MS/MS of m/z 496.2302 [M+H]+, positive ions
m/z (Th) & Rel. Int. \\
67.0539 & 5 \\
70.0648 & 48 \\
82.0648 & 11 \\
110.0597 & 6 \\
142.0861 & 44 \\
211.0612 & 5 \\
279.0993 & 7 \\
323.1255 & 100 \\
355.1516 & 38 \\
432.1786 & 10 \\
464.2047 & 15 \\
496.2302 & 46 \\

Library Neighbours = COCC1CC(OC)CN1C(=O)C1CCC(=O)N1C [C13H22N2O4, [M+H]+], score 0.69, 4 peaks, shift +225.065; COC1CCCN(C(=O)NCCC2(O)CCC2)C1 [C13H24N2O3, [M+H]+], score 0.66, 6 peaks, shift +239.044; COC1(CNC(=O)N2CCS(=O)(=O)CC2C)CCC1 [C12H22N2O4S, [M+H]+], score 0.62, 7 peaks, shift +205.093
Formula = C24H29N7O5
Groups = methoxy; carbamate; benzene ring; piperidine; morpholine; pyrazole; pyrimidine
Smiles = COC(=O)Nc1ccc(-c2nc(N3CCOCC3)c3cnn(C4CCN(C(=O)OC)CC4)c3n2)cc1
Instrument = Orbitrap ID-X
Collision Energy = stepped or merged NCE 20/45/60
